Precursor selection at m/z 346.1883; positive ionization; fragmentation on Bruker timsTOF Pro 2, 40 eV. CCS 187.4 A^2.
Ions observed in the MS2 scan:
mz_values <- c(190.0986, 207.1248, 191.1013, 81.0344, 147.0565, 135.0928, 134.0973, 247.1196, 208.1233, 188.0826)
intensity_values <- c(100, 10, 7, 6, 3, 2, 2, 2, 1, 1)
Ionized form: [M+H]+. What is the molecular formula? C17H23N5O3. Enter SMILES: CN(Cc1ccco1)C(=O)CN1CCCC(c2cc(C(N)=O)[nH]n2)C1.
